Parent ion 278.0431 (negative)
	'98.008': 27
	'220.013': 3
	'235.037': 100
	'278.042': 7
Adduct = [M-H]-
Neutral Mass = 279.0500
Candidate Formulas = C12H13N3OS2 (+1.3 ppm), C5H10F4N5O2P (-1.6 ppm), C10H14ClNO6 (-2.1 ppm); 46 CHNOPSFCl formulas within 10 ppm
Formula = C12H13N3OS2
Smiles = Cc1csc(Sc2ccc(NC(N)=O)c(C)c2)n1
Instrument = Bruker timsTOF Pro 2
Collision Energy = 20 eV
Ccs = 167.2
